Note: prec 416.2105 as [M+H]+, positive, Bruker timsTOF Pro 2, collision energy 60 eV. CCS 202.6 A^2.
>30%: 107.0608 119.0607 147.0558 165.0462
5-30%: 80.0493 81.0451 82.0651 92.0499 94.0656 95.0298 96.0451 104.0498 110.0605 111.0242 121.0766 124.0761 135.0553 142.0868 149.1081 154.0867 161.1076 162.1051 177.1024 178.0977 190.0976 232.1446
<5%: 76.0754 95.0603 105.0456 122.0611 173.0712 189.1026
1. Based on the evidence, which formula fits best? C21H26FN5O3
2. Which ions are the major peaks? 165.0462 C8H6FN2O+; 119.0607 C7H7N2+; 107.0608 C6H7N2+
3. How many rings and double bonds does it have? 11
4. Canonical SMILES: COCCN1C(=O)CC(CNc2nc3cc(F)ccc3o2)C1c1cnn(C(C)C)c1
